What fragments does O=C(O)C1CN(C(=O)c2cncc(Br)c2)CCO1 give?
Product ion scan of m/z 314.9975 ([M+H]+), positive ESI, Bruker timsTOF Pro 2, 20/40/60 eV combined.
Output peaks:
[76.019,0.04]
[78.035,0.02]
[79.043,0.05]
[86.061,0.05]
[130.949,0.06]
[155.945,0.67]
[157.960,0.14]
[182.955,0.03]
[183.940,0.77]
[185.956,0.29]
[268.993,0.18]
[287.003,0.04]
[314.998,1.00]
